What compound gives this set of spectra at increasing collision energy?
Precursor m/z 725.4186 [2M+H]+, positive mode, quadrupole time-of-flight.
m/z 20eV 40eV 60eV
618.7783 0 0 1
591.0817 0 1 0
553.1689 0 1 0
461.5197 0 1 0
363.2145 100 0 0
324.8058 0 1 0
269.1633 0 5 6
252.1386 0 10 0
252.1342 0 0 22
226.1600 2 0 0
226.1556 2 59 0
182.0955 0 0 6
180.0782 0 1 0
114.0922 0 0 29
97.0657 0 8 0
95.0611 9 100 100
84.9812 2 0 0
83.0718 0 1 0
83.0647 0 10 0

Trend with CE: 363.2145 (C17H27N6O3+) dominant early, 95.0611 (C5H7N2+) dominant late.
Q: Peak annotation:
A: 363.2145 C17H27N6O3+, 252.1342 C12H18N3O3+, 226.1556 C11H20N3O2+, 114.0922 C6H12NO+, 95.0611 C5H7N2+
Q: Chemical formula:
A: C17H26N6O3
Q: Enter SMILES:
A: Cc1n[nH]cc1CNC(=O)NC(c1nc(C(C)C)no1)C1CCOCC1
